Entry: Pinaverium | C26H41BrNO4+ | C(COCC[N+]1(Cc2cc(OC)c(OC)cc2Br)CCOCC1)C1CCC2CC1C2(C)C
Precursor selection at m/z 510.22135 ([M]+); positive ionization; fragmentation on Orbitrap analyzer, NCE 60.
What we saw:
SHORT (0-5%) at m/z 213.96251 [C8H7BrO2+] 212.95476 [C8H6BrO2+] 168.96460 [C7H6Br+] 150.06737 [C9H10O2+] 135.04395 [C8H7O2+].
MEDIUM (5-30%) at m/z 184.95956 [C7H6BrO+] 107.04909 [C7H7O+].
TALL (30-100%) at m/z 228.98563 [C9H10BrO2+].
